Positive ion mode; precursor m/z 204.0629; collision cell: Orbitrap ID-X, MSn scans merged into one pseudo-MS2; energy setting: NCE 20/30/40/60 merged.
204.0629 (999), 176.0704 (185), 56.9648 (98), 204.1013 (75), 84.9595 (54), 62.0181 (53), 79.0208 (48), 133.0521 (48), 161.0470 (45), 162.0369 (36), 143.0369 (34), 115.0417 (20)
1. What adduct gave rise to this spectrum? [M+Na]+
2. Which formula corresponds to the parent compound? C9H11NO3
3. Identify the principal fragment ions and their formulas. 133.0521 C8H7NO+
4. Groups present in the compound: carboxylic acid, pyridine
5. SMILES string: Cc1cc(C)n(C)c(=O)c1C(=O)O
